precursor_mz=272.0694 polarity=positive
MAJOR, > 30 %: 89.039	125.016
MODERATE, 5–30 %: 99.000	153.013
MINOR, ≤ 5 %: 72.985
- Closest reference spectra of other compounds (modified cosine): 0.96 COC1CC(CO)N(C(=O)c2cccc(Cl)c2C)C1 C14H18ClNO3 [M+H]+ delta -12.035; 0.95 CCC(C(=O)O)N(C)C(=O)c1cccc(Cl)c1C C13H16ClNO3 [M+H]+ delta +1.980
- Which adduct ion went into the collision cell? [M+H]+
- Neutral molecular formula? C12H14ClNO4
- Key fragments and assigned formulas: 125.016 C7H6Cl+; 89.039 C7H5+
- Rings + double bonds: 6
- Structure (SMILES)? c1(C)cc(Cl)cc(C(=O)NCC(C)(O)C(=O)O)c1
- Identified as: 3-[(3-chloro-5-methylphenyl)formamido]-2-hydroxy-2-methylpropanoic acid
- Instrument: Bruker timsTOF Pro 2
- Collision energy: 60 eV
- Collision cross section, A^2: 162.1
